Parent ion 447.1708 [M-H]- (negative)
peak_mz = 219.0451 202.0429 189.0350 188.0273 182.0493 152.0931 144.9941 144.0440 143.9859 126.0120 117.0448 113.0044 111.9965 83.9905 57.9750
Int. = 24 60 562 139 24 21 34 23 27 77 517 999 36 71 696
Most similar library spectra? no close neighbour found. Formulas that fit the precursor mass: C21H28N4O5S (+0.1 ppm), C29H27ClF2 (+2.5 ppm), C22H24N8OS (-2.9 ppm); 101 CHNOPSFCl formulas within 5 ppm. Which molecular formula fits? C22H24N8OS. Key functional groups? phenol; thioether; benzene ring. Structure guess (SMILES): CN(C)c1nc(N)nc(CSc2nnc(CCc3ccccc3O)n2-c2ccccc2)n1. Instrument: Orbitrap ID-X. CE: NCE 60%.
